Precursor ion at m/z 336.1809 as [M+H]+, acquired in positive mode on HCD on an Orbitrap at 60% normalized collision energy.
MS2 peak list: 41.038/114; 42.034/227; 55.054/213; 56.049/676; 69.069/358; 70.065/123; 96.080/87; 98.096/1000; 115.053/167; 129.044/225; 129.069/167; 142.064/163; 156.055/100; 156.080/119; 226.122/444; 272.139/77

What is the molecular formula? C19H21N5O. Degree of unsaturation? 12. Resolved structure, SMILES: CC1CCN(c2nnc(-c3nc(C4CC4)no3)c3ccccc23)CC1. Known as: 1-(3-CYCLOPROPYL-1,2,4-OXADIAZOL-5-YL)-4-(4-METHYLPIPERIDIN-1-YL)PHTHALAZINE.
